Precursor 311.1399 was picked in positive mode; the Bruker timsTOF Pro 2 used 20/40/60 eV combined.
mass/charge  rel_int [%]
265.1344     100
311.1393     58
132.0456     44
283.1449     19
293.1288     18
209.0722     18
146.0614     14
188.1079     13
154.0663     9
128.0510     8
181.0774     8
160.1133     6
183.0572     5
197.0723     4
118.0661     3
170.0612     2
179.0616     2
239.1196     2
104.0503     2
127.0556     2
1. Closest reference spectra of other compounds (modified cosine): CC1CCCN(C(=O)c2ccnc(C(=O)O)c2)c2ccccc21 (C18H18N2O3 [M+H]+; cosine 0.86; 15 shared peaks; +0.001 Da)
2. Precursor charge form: [M+H]+
3. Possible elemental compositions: C12H24Cl2N4O (-0.3 ppm), C18H18N2O3 (+2.8 ppm), C12H20F2N2O5 (-4.5 ppm), C6H18F4N8S (+4.8 ppm), C18H21ClF2 (+8.5 ppm); 39 CHNOPSFCl formulas within 10 ppm
4. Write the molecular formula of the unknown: C18H18N2O3
5. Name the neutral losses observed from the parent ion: H2O (water) to 293.1288, CO (carbon monoxide) to 283.1449, CH2O2 (formic acid (or H2O + CO)) to 265.1344
6. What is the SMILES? O=C(O)c1cc(C(=O)N2CCCCCc3ccccc32)ccn1
